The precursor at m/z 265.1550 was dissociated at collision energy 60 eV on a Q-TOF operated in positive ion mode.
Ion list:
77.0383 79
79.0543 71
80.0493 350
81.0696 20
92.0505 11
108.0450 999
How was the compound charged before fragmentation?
[M+H]+
What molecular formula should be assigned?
C14H20N2O3
Major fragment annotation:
108.0450 C6H6NO+; 80.0493 C5H6N+; 77.0383 C6H5+
Proposed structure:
Cc1cc(O)nc(C(=O)N(C)CCC2CCCO2)c1
